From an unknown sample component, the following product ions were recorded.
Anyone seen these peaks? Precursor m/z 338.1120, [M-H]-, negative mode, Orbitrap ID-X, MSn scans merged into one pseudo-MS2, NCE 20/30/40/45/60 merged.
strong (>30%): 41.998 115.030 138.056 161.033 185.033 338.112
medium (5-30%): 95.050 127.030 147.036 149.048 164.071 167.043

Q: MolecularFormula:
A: C16H16F3N3O2
Q: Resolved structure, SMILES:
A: c1c(C(F)(F)F)ccnc1N1CC(NC(=O)c2cc(C)oc2C)C1
